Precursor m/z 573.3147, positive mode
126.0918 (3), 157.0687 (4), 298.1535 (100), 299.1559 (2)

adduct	[2M+Na]+
formula	C15H21N3O2
rdbe	7
smiles	CC(C)c1cc(=O)n(Cc2ncc(C(C)(C)C)o2)cn1
instrument	Bruker timsTOF Pro 2
collision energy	60 eV
ccs	256.3
